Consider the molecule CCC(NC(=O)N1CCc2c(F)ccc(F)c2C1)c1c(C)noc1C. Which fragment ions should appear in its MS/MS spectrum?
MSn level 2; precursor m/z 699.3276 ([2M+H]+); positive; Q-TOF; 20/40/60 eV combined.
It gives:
strong (>30%): 350.1671
medium (5-30%): 157.1051 213.0839
CCS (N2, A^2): 243.7
